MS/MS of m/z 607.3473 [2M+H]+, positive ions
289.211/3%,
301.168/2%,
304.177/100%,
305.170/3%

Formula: C15H21N5O2
Precursor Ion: C30H43N10O4+
Instrument: Bruker timsTOF Pro 2
Collision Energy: 20 eV
Ccs: 263.5
